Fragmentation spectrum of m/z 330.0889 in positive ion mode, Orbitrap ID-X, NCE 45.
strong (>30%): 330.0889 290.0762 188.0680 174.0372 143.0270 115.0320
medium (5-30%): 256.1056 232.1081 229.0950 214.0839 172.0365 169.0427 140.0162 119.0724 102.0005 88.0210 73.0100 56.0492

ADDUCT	[M+H]+
NEUTRAL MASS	329.0810
PRECURSOR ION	C14H15F3N3OS+
FORMULA	C14H14F3N3OS
GROUPS	aniline nitrogen; thioether; benzene ring; piperazine; trifluoromethyl
SMILES	O=C1CSC(N2CCN(c3cccc(C(F)(F)F)c3)CC2)=N1
NAME	2-{4-[3-(trifluoromethyl)phenyl]-1-piperazinyl}-1,3-thiazol-4(5H)-one
